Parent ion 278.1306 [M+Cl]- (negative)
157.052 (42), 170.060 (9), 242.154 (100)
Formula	C16H21NO
Precursor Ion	C16H21ClNO-
Fragments	242.154 C16H20NO-, 170.060 C11H8NO-, 157.052 C10H7NO-
Class	Quinolines and derivatives
Name	2-heptylquinolin-4(1H)-one
Smiles	CCCCCCCc1cc(=O)c2ccccc2[nH]1
Instrument	Orbitrap ID-X
Collision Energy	NCE 60%
